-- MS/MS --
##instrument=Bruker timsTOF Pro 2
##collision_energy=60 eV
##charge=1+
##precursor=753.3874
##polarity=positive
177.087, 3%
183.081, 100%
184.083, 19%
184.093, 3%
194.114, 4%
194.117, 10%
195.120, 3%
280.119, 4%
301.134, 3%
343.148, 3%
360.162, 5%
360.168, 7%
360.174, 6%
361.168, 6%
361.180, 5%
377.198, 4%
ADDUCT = [2M+H]+
FORMULA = C22H24N4O2
FRAGMENTS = 377.198 C22H25N4O2+, 361.168 C21H21N4O2+, 301.134 C20H17N2O+, 183.081 C13H11O+
SMILES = Cn1cc(C2NC(=O)CCC2NCc2cccc(Oc3ccccc3)c2)cn1
